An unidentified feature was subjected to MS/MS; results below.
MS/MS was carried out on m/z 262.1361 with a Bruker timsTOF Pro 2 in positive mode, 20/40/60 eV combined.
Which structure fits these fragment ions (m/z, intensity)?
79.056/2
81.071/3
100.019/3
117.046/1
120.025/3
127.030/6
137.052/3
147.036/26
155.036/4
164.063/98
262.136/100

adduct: [M+H]+
neutral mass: 261.1277
precursor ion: C14H17FN3O+
fragments: 164.063 C8H7FN3+; 147.036 C8H4FN2+
formula: C14H16FN3O
rdbe: 8
groups: alcohol, benzene ring, pyrimidine, aryl fluoride
smiles: OC1CCC(Nc2ncnc3cccc(F)c23)CC1
